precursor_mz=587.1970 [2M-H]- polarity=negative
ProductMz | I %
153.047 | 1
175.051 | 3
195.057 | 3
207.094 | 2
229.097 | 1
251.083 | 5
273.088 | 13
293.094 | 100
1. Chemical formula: C14H15FN2O4
2. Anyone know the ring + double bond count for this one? 8
3. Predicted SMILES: CC(=O)Nc1cc(C(=O)NCC2(C(=O)O)CC2)ccc1F
4. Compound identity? 1-{[(3-acetamido-4-fluorophenyl)formamido]methyl}cyclopropane-1-carboxylic acid
5. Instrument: Bruker timsTOF Pro 2
6. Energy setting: 40 eV
7. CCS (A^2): 246.6
